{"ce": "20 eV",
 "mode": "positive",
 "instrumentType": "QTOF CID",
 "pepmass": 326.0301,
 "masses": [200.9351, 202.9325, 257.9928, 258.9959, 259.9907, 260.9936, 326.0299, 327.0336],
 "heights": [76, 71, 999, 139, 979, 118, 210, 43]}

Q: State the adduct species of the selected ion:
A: [M+H]+
Q: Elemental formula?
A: C13H13BrFN3O
Q: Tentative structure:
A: c1(Br)cc(F)ccc1C(=O)NCCCn1ccnc1
